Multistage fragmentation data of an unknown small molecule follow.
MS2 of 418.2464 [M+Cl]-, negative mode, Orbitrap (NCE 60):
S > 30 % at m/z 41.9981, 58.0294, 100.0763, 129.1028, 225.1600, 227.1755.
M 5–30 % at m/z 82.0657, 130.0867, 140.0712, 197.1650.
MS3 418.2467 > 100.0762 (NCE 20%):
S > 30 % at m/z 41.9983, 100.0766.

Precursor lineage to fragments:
C20H37ClN3O4- -(C15H27ClN2O3)-> C5H10NO-
Question: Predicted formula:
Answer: C20H37N3O4
Question: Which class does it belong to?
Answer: Amino acids, peptides, and analogues
Question: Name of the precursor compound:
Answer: Calpain inhibitor I
Question: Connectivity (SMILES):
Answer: CCCCC(C=O)NC(=O)C(CC(C)C)NC(=O)C(CC(C)C)NC(C)=O
